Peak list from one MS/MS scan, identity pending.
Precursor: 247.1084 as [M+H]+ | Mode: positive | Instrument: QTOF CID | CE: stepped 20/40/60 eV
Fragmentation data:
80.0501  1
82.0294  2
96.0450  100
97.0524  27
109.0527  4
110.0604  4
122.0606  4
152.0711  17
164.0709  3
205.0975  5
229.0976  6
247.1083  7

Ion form [M+H]+; neutral M computed as 247.1084 - 1.0073 = 246.1011.
Q: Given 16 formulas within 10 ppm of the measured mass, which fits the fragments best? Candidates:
C13H14N2O3 +2.8 ppm, 100%
C8H15ClN6O +6.2 ppm, 100%
C7H15N6O2P +7.0 ppm, 100%
Fragment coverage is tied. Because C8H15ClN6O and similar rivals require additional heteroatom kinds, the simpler C13H14N2O3 is chosen (+2.8 ppm; RDBE 8).
Fragments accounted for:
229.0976 C13H13N2O2+, loss of water (H2O)
205.0975 C11H13N2O2+, loss of ketene (C2H2O)
152.0711 C8H10NO2+, loss of C5H5NO
122.0606 C7H8NO+, loss of C6H7NO2
110.0604 C6H8NO+, loss of C7H7NO2
109.0527 C6H7NO+, loss of C7H8NO2
97.0524 C5H7NO+, loss of C8H8NO2
96.0450 C5H6NO+, loss of C8H9NO2
Answer: C13H14N2O3, CC(=O)Nc1ccc(OCc2ncc(C)o2)cc1
